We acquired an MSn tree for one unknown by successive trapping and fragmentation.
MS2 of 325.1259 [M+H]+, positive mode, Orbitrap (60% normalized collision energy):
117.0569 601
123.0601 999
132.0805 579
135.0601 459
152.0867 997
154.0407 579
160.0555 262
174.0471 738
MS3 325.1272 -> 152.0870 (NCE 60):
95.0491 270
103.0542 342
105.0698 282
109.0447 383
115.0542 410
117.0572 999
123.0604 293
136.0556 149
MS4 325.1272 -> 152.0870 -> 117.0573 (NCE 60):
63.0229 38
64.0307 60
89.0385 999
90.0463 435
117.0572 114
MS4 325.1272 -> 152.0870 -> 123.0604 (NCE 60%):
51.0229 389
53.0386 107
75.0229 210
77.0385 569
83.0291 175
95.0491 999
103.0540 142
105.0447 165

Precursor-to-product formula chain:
C15H16F3N4O+ -(C6H5F2N3O)-> C9H11FN+ -(CH4F)-> C8H7N+
C15H16F3N4O+ -(C6H5F2N3O)-> C9H11FN+ -(CH3N)-> C8H8F+
- So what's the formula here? C15H15F3N4O
- Tentative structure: O=C(Nc1ccn(CC(F)F)n1)N1CCc2cc(F)ccc2C1
